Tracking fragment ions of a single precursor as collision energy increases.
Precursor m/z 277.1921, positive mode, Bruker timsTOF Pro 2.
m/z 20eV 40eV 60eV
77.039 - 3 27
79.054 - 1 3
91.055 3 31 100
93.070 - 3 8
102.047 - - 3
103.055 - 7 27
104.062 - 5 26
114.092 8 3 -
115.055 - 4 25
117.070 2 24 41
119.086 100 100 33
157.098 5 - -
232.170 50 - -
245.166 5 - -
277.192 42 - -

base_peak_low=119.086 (C9H11+); base_peak_high=91.055 (C7H7+)
Question: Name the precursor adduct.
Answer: [M+H]+
Question: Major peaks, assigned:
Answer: 232.170 C15H22NO+; 119.086 C9H11+; 117.070 C9H9+; 115.055 C9H7+; 104.062 C8H8+; 103.055 C8H7+; 91.055 C7H7+; 77.039 C6H5+
Question: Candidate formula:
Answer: C16H24N2O2
Question: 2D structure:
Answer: O(C)CC1(C(N)=O)CCCN1Cc1ccccc1CC
